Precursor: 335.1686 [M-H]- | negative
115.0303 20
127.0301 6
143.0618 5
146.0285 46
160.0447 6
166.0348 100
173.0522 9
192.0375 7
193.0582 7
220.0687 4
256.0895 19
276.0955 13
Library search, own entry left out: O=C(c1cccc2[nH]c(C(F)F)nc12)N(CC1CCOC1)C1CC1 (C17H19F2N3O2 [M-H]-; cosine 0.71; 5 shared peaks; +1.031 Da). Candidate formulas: C17H22F2N4O (-0.9 ppm), C9H24ClF3N8 (-1.7 ppm), C13H29N4O2PS (+3.0 ppm), C15H28O8 (-7.6 ppm), C9H23F3N6O4 (+7.7 ppm); 34 CHNOPSFCl formulas within 10 ppm. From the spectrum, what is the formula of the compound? C17H22F2N4O. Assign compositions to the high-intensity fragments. 276.0955 C14H12F2N3O-, 256.0895 C14H11FN3O-, 166.0348 C8H4F2N2-, 146.0285 C8H3FN2-, 115.0303 C7H3N2-. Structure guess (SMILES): C(C1CCCCN1C(=O)c1cccc2[nH]c(C(F)F)nc12)N(C)C. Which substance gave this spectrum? ({1-[2-(difluoromethyl)-1H-1,3-benzodiazole-4-carbonyl]piperidin-2-yl}methyl)dimethylamine. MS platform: Bruker timsTOF Pro 2. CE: 60 eV. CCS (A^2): 177.2.
